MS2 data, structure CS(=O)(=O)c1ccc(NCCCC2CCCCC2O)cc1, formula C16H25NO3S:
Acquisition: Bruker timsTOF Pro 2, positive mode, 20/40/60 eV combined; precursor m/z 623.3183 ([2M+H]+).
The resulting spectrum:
81.070	18
123.117	15
172.044	9
184.043	8
294.153	74
312.164	100
